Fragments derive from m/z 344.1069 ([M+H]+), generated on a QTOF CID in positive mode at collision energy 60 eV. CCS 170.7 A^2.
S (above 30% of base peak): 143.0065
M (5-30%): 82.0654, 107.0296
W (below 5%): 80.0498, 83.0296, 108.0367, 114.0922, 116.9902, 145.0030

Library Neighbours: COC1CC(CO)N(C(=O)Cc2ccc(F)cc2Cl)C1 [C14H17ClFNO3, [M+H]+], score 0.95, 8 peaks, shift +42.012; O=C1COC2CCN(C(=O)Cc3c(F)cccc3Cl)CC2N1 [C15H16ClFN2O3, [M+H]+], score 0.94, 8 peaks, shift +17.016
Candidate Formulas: C16H19ClFNO4 (+2.8 ppm), C11H19F2N3O5S (-5.0 ppm), C18H18NO4P (+6.6 ppm), C19H15F2NO3 (-6.9 ppm); 77 CHNOPSFCl formulas within 10 ppm
Formula: C16H19ClFNO4
Smiles: COC(=O)C1CC(OC)CCN1C(=O)Cc1c(F)cccc1Cl
